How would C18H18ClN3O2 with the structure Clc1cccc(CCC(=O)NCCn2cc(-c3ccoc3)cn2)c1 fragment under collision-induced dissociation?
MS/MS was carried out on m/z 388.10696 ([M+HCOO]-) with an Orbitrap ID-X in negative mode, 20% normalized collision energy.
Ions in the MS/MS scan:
peak_list <- data.frame(peak_mz = c(44.99766, 342.10153, 133.04025),
  height = c(100.0, 21.1, 5.9))
